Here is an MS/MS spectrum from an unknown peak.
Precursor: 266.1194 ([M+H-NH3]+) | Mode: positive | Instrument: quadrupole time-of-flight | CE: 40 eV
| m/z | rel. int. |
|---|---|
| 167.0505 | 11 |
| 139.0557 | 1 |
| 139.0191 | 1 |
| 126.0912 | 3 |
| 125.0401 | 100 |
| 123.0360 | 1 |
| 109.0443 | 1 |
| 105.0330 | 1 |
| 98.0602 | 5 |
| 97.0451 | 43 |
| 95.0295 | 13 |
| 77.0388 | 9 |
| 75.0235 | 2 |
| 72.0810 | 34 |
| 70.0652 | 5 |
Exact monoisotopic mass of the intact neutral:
282.1380
Proposed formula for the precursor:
C14H17FNO3+
MS2 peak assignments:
167.0505 C9H8FO2+; 125.0401 C7H6FO+; 97.0451 C6H6F+; 95.0295 C6H4F+; 72.0810 C4H10N+
Deduce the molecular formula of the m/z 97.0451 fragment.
C6H6F+
Lost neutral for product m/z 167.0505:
C5H9NO
Which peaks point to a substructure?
77.0388 = phenyl
Write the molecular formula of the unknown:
C14H19FN2O3
Calculate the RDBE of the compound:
6
Moieties:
amide; benzene ring; aryl fluoride
Give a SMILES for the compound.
CC(C)(CNC(=O)CCOc1ccccc1F)C(N)=O
